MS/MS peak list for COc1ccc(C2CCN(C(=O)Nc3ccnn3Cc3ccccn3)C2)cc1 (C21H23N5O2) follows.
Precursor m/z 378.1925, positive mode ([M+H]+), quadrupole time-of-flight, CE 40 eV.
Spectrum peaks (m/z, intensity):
# Product m/z	relative abundance
201.0777	100
178.1233	6
161.0967	9
92.0500	53
CCS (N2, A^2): 196.3
